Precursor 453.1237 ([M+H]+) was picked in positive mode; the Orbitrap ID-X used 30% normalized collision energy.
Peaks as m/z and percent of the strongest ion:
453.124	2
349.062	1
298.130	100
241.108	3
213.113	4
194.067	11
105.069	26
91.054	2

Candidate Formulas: C22H18ClFN6O2 (+0.1 ppm), C10H21ClF3N10O3P (-2.7 ppm), C29H21ClO3 (-3.3 ppm); 164 CHNOPSFCl formulas within 5 ppm
Formula: C22H18ClFN6O2
Fragments: 105.069 C8H9+
Smiles: Cn1c(=O)c2c(n(C)c1=O)n1c(-c3c(F)cccc3Cl)nnc1n2CCc1ccccc1
